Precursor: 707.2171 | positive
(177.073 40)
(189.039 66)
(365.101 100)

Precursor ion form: [2M+Na]+. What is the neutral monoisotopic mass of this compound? 342.1128. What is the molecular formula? C17H15FN4O3. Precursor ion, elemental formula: C34H30F2N8NaO6+. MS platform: Bruker timsTOF Pro 2. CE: 60 eV. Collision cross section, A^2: 244.7.
